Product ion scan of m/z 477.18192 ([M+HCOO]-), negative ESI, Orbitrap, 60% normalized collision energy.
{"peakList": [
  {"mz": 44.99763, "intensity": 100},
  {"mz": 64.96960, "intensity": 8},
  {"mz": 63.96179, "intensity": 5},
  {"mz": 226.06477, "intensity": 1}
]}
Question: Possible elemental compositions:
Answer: C21H28N4O4S (+1.4 ppm), C11H26F2N10O4S (+2.3 ppm), C24H24F4N2O (+2.9 ppm); 87 CHNOPSFCl formulas within 5 ppm
Question: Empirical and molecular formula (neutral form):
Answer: C21H28N4O4S
Question: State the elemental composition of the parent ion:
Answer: C22H29N4O6S-
Question: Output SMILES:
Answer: COc1ccc(CC(=O)NCCCS(=O)(=O)N2CCN(c3ccccn3)CC2)cc1
